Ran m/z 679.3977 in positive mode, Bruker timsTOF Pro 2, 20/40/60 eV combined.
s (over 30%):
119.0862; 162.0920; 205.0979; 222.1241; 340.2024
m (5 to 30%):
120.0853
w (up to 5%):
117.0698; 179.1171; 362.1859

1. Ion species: [2M+H]+
2. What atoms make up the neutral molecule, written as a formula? C20H25N3O2
3. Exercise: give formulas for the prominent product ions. 340.2024 C20H26N3O2+; 222.1241 C11H16N3O2+; 162.0920 C10H12NO+
4. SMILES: c1(NC(C)=O)cccc(C(C)NC(=O)NC(C)c2ccc(C)cc2)c1
5. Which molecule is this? N-{3-[1-({[1-(4-methylphenyl)ethyl]carbamoyl}amino)ethyl]phenyl}acetamide
